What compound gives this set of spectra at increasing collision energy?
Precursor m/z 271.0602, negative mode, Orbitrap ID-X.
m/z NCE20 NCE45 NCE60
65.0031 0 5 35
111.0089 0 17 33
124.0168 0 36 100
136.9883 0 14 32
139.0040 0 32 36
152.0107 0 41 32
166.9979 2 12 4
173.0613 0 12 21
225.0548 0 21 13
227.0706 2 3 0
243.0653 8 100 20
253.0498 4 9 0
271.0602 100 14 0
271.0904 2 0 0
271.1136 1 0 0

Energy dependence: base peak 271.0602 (C15H11O5-) at low CE -> 124.0168 (C6H4O3-) at high CE.
adduct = [M-H]-
fragments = 243.0653 C14H11O4-; 225.0548 C14H9O3-; 166.9979 C7H3O5-; 152.0107 C7H4O4-; 139.0040 C6H3O4-; 136.9883 C6HO4-; 124.0168 C6H4O3-; 111.0089 C5H3O3-
formula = C15H12O5
class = Phenylpropanoids and polyketides > Flavonoids
smiles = O=C1CC(c2ccccc2)Oc2cc(O)c(O)c(O)c21
name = (2S)-dihydrobaicalein
reported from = Scutellaria scandens, Scutellaria galericulata
